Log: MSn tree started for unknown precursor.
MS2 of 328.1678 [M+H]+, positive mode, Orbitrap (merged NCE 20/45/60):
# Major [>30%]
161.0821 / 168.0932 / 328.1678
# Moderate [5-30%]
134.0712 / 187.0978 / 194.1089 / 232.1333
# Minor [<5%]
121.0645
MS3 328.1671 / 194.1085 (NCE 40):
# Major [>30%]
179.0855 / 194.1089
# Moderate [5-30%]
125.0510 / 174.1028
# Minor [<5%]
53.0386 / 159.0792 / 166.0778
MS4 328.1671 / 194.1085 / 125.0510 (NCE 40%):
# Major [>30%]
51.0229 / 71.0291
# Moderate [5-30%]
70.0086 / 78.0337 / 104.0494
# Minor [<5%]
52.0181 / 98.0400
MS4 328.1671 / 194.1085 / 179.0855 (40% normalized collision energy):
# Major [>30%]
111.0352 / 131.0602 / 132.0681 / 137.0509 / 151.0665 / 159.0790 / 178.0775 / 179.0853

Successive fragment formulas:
C16H19FN7+, minus C6H6N4 gives C10H13FN3+, minus C4H7N gives C6H6FN2+
C16H19FN7+, minus C6H6N4 gives C10H13FN3+, minus CH3 gives C9H10FN3+
FORMULA: C16H18FN7
SMILES: CCc1ncnc(N2CCN(c3ncnc4cc[nH]c34)CC2)c1F
